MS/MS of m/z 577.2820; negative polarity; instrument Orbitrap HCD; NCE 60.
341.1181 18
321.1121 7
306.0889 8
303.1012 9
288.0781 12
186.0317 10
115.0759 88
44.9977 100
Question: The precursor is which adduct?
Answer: [M+HCOO]-
Question: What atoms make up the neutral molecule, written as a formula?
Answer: C30H41FO7
Question: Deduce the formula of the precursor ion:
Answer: C31H42FO9-
Question: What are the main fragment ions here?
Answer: 115.0759 C6H11O2-; 44.9977 CHO2-
Question: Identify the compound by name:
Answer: Triamcinolone hexacetonide
Question: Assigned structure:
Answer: CC(C)(C)CC(=O)OCC(=O)C12OC(C)(C)OC1CC1C3CCC4=CC(=O)C=CC4(C)C3(F)C(O)CC12C
